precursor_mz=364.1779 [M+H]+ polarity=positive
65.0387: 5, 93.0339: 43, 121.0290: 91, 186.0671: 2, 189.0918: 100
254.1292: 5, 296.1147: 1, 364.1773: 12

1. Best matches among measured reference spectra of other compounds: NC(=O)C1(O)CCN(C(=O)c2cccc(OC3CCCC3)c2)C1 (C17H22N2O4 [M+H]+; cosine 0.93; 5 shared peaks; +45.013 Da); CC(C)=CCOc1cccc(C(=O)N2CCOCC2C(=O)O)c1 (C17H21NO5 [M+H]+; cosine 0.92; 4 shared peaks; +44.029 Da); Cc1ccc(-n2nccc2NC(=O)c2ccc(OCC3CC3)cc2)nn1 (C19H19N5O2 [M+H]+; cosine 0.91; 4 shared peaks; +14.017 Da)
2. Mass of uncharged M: 363.1695
3. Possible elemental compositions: C19H26ClN3O2 (-2.0 ppm), C20H21N5O2 (+3.0 ppm), C12H28F2N3O5P (-7.8 ppm); 54 CHNOPSFCl formulas within 10 ppm
4. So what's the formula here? C20H21N5O2
5. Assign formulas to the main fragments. 254.1292 C15H16N3O+; 189.0918 C12H13O2+; 121.0290 C7H5O2+; 93.0339 C6H5O+; 65.0387 C5H5+
6. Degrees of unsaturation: 13
7. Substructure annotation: amide; benzene ring; pyrazole
8. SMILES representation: Cc1ccc(-n2nccc2NC(=O)c2cccc(OC3CCCC3)c2)nn1
9. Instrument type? Bruker timsTOF Pro 2
10. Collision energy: 20/40/60 eV combined
11. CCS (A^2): 194.8
